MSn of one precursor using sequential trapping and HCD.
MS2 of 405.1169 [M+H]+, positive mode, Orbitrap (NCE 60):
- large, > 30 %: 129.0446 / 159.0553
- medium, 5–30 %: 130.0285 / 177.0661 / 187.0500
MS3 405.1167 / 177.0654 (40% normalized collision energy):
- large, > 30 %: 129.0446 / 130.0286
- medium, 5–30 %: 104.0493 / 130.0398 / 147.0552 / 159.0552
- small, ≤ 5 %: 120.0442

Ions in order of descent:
C19H16F3N4O3+, minus C10H7F3N2O gives C9H9N2O2+
Q: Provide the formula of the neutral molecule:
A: C19H15F3N4O3
Q: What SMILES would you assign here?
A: O=C(Cn1cnc2ccccc2c1=O)N1CC(Oc2ccnc(C(F)(F)F)c2)C1
